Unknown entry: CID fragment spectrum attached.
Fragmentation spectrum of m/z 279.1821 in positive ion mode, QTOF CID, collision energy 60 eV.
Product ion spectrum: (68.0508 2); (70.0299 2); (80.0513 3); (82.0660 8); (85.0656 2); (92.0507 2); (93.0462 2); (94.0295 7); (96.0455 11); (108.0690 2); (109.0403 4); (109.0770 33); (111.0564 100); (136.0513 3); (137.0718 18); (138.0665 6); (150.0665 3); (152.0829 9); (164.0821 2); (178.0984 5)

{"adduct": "[M+H]+", "neutral_mass": "278.1743", "fragments": "152.0829 C7H10N3O+; 138.0665 C6H8N3O+; 137.0718 C7H9N2O+; 111.0564 C5H7N2O+; 109.0770 C6H9N2+; 96.0455 C5H6NO+; 94.0295 C5H4NO+; 82.0660 C5H8N+", "formula": "C14H22N4O2", "rdbe": "6", "name": "4-methoxy-6-{4-[(oxolan-2-yl)methyl]piperazin-1-yl}pyrimidine", "smiles": "COc1cc(N2CCN(CC3CCCO3)CC2)ncn1"}
